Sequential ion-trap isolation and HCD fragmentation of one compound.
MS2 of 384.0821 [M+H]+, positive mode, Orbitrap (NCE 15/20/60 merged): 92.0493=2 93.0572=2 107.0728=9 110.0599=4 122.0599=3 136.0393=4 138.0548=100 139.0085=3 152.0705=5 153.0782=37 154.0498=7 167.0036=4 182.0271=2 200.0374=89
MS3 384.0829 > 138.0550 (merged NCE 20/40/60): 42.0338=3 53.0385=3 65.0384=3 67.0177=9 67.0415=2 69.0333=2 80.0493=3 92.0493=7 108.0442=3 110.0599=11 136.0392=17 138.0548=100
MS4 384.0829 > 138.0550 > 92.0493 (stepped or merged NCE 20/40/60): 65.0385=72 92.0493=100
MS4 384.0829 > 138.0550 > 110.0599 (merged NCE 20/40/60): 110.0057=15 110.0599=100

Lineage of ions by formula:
C16H16F2N3O4S+ -(C9H8F2N2O2S)-> C7H8NO2+ -(CH2O2)-> C6H6N+
C16H16F2N3O4S+ -(C9H8F2N2O2S)-> C7H8NO2+ -(CO)-> C6H8NO+
Give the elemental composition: C16H15F2N3O4S
Annotation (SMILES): COc1ccnc(C[S+]([O-])c2nc3ccc(OC(F)F)cc3[nH]2)c1OC
Q: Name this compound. pantoprazole
